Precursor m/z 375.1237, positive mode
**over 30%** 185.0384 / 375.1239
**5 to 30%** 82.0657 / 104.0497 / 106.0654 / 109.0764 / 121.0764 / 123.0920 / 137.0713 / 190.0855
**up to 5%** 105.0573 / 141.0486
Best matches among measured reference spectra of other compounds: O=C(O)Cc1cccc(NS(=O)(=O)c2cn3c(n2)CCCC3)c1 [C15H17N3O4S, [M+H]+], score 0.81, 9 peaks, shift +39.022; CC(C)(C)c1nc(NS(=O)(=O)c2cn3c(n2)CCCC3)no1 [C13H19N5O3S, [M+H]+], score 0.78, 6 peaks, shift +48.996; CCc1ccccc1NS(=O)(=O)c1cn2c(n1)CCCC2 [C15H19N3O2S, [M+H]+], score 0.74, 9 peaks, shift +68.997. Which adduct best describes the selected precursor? [M+H]+. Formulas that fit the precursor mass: C16H18N6O3S (+0.8 ppm), C21H20F2O2S (+3.3 ppm), C13H25ClF2N4S2 (-3.5 ppm), C16H15FN6O4 (+6.8 ppm); 131 CHNOPSFCl formulas within 10 ppm. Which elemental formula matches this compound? C16H18N6O3S. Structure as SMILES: Cc1c(NS(=O)(=O)c2cn3c(n2)CCCC3)cccc1-n1cn[nH]c1=O. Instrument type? Bruker timsTOF Pro 2. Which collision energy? 20/40/60 eV combined. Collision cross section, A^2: 178.8.
